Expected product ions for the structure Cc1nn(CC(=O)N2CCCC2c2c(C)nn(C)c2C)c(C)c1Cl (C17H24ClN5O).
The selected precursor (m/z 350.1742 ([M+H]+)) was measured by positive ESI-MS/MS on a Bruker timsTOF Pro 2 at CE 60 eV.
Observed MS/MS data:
-----
77.039(15)
79.054(9)
80.050(15) = C5H6N+
81.058(12) = C5H7N+
82.065(8) = C5H8N+
102.011(14)
106.065(9) = C7H8N+
107.073(9) = C7H9N+
108.081(9) = C7H10N+
109.077(9) = C6H9N2+
116.027(17)
122.097(7) = C8H12N+
123.092(26) = C7H11N2+
133.076(14) = C8H9N2+
135.092(18) = C8H11N2+
143.037(100) = C6H8ClN2+
147.092(36) = C9H11N2+
149.107(10) = C9H13N2+
163.123(15) = C10H15N2+
-----
Collision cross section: 179.6
